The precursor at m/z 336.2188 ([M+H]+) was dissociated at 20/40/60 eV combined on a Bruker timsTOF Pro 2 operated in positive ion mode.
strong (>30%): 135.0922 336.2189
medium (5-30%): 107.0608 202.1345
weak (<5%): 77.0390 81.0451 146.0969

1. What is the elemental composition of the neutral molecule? C20H25N5
2. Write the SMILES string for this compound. Cc1ccc(C)c(-n2ncc(NC(C)c3cc4n(n3)CCC4)c2C)c1
